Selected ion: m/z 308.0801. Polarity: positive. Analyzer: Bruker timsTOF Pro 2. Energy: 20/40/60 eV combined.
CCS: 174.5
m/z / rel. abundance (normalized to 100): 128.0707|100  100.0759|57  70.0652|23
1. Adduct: [M+H]+
2. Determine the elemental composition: C14H14ClN3O3
3. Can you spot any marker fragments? 70.0652 = pyrrolinium (proline/pyrrolidine immonium)
4. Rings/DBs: 9
5. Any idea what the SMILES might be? O=C(O)C1CCCN1Cc1nc(-c2cccc(Cl)c2)no1
6. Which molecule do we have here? (2R)-1-{[3-(3-chlorophenyl)-1,2,4-oxadiazol-5-yl]methyl}pyrrolidine-2-carboxylic acid
